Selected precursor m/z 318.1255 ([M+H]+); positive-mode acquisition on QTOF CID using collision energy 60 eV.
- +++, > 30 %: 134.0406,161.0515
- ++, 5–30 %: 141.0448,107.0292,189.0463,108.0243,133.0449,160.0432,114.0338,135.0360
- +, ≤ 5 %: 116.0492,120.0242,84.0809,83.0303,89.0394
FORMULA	C16H16FN3O3
SMILES	CC(NC(=O)c1ccc(-n2cccn2)c(F)c1)(C(=O)O)C1CC1
